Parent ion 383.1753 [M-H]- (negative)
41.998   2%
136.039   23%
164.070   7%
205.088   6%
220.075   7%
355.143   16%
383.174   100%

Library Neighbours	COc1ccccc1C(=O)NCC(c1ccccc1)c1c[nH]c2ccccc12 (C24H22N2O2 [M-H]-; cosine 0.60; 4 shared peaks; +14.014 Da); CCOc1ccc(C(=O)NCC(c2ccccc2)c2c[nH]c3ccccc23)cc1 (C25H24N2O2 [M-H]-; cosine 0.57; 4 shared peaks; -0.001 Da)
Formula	C25H24N2O2
Fragments	355.143 C23H19N2O2-, 220.075 C15H10NO-, 205.088 C15H11N-, 164.070 C9H10NO2-, 136.039 C7H6NO2-
Neutral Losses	C2H4 (ethylene) to 355.143
Diagnostic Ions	41.998 = cyanate
Groups	amide; benzene ring; indole
Smiles	CCOc1ccccc1C(=O)NCC(c1ccccc1)c1c[nH]c2ccccc12
Instrument	Orbitrap ID-X
Collision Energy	20% (normalized)
